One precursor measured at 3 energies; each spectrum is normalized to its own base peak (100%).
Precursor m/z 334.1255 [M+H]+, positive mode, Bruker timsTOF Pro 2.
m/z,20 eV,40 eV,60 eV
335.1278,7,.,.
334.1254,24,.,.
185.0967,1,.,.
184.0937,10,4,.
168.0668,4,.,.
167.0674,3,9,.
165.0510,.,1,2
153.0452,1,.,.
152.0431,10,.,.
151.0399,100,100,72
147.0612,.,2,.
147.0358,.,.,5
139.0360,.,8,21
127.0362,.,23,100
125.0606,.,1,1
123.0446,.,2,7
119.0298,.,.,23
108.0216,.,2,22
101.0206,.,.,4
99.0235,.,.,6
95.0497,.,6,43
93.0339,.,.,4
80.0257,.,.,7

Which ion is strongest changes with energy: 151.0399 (C8H7O3+) at the low end, 127.0362 (C7H5F2+) at the high end.
Question: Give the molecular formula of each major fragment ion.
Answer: 151.0399 C8H7O3+; 139.0360 C8H5F2+; 127.0362 C7H5F2+; 95.0497 C6H7O+
Question: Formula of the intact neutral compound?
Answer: C18H17F2NO3
Question: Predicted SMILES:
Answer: COc1ccc(C(=O)NCC2(c3ccc(F)cc3F)CC2)c(O)c1
